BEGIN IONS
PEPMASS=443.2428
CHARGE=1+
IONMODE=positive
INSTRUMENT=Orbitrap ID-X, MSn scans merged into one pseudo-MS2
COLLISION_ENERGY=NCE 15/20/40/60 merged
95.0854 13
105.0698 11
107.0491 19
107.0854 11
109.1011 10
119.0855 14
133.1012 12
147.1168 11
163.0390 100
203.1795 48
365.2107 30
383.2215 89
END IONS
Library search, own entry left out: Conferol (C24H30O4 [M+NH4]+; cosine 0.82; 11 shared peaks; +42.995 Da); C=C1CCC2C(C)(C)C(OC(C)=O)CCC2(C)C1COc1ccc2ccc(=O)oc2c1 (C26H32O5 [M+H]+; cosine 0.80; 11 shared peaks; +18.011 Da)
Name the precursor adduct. [M+H]+
Which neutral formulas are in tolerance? C26H34O6 (0.0 ppm), C20H35F4N2O2P (-3.9 ppm), C16H35FN6O5S (-4.2 ppm), C15H36ClN8O3P (+4.2 ppm); 55 CHNOPSFCl formulas within 5 ppm
Formula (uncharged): C26H34O6
What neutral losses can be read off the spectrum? C2H4O2 (acetic acid) to 383.2215
Natural-product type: Shikimates and Phenylpropanoids > Coumarins
Which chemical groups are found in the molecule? ester; alcohol; benzene ring
Resolved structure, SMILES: c1cc2ccc(=O)oc2cc1OCC1C(C)(O)CCC2C(C)(C)C(OC(C)=O)CCC12C
Compound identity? 3-O-Acetylepisamarcandin
